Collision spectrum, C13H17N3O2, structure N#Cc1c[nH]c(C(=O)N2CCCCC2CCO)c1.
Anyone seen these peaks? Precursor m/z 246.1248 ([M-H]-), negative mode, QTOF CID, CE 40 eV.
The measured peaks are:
90.0231 382 C5H2N2-
91.0307 999 C5H3N2-
118.0176 157 C6H2N2O-
119.0255 38 C6H3N2O-
134.0371 22 C6H4N3O-
135.0201 29
147.0440 27
200.0834 98 C11H10N3O-
216.1154 90 C12H14N3O-
228.1134 82 C13H14N3O-
244.1093 36
246.1264 161 C13H16N3O2-
